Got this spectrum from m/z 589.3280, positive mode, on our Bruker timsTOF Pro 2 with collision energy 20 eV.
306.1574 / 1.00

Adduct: [2M+Na]+
Formula: C17H21N3O
Precursor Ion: C34H42N6NaO2+
Fragments: 306.1574 C17H21N3NaO+
Rdbe: 9
